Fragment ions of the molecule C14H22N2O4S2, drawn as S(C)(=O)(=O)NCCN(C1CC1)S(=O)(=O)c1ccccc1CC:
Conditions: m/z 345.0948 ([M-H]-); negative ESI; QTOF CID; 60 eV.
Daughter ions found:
strong (>30%): 169.033 [C8H9O2S-]
medium (5-30%): 63.962 [O2S-] 64.970 [HO2S-] 105.071 [C8H9-] 120.013 [C3H6NO2S-] 121.066 149.008 [C8H5OS-] 184.046 224.075 [C11H14NO2S-]
weak (<5%): 106.043 130.066 167.018 [C8H7O2S-]
CCS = 175.4
